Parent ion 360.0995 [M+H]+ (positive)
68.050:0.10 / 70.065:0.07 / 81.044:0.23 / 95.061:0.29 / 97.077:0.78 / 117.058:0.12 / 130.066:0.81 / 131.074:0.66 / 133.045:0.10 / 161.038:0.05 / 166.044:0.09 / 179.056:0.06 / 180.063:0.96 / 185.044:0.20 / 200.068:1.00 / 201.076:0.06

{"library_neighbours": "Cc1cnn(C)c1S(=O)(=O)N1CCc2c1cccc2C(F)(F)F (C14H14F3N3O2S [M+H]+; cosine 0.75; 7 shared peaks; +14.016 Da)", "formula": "C15H16F3N3O2S", "fragments": "200.068 C10H9F3N+; 161.038 C5H9N2O2S+; 133.045 C9H6F+; 97.077 C5H9N2+; 95.061 C5H7N2+; 81.044 C4H5N2+", "smiles": "N1(S(=O)(=O)c2c(C)cnn2C)CCCc2c1cccc2C(F)(F)F", "instrument": "Bruker timsTOF Pro 2", "collision_energy": "60 eV", "ccs": "170.4"}
